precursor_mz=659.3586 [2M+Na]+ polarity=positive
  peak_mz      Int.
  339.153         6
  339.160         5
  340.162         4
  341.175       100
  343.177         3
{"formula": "C17H23FN4O", "rdbe": "8", "instrument": "Bruker timsTOF Pro 2", "collision_energy": "40 eV", "ccs": "250.7"}
